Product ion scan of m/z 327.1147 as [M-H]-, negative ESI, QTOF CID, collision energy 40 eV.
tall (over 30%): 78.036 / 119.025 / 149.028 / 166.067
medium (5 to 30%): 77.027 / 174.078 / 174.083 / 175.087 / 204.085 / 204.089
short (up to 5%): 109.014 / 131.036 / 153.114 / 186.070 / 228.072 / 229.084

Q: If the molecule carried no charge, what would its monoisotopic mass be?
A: 328.1223
Q: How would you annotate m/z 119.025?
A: C6H3N2O-
Q: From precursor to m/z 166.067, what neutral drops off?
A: C9H7NO2
Q: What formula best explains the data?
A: C18H17FN2O3
Q: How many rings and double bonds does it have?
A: 11
Q: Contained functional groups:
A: carboxylic acid; amide; benzene ring; pyridine; aryl fluoride
Q: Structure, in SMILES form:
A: O=C(O)c1cc(C(=O)N(Cc2ccc(F)cc2)CC2CC2)ccn1
